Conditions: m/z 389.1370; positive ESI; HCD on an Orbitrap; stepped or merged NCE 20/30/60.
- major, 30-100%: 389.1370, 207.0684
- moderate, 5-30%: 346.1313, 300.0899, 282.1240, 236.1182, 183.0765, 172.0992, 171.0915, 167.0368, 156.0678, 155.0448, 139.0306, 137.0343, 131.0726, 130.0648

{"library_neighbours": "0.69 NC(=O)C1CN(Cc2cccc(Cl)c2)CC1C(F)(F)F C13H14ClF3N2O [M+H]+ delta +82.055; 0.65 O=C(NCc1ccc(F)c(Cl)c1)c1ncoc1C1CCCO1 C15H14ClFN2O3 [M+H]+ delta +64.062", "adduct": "[M+H]+", "formula": "C19H21ClN4O3", "fragments": "207.0684 C11H12ClN2+; 183.0765 C8H11N2O3+; 171.0915 C11H11N2+", "groups": "ester, urea, benzene ring, pyrazole, aryl chloride", "smiles": "CCOC(=O)C1=C(C)NC(=O)NC1c1c(C)nn(-c2ccc(C)cc2)c1Cl"}
